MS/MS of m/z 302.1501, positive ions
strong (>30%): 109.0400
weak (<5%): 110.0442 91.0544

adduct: [M+H]+
neutral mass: 301.1426
candidate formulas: C16H19N3O3 (+0.6 ppm), C15H24ClNO3 (-5.5 ppm), C10H21F2N3O5 (-7.0 ppm), C12H25ClFNO4 (-9.3 ppm), C12H15N9O (+9.5 ppm); 31 CHNOPSFCl formulas within 10 ppm
formula: C16H19N3O3
fragments: 109.0400 C5H5N2O+
rdbe: 9
groups: carboxylic acid, amide, benzene ring, pyrazole
smiles: CCC(CNC(=O)c1cnn(C)c1)(C(=O)O)c1ccccc1
instrument: Bruker timsTOF Pro 2
collision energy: 40 eV
ccs: 248.8
